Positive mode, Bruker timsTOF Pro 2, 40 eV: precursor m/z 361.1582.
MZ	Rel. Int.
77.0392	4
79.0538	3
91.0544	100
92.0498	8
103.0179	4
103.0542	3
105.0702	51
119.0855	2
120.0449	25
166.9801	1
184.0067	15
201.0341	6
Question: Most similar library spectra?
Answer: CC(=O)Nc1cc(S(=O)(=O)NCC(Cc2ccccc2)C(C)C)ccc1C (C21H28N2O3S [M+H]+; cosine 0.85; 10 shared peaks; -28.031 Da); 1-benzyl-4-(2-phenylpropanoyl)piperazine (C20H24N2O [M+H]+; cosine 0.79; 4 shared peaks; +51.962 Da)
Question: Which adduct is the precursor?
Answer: [M+H]+
Question: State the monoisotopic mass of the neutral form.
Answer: 360.1508
Question: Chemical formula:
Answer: C19H24N2O3S
Question: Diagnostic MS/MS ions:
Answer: 91.0544 = benzyl/tropylium; 77.0392 = phenyl
Question: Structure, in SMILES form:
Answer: CC(C)C(CNS(=O)(=O)c1cccc(C(N)=O)c1)Cc1ccccc1
Question: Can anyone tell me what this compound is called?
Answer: 3-[(2-benzyl-3-methylbutyl)sulfamoyl]benzamide
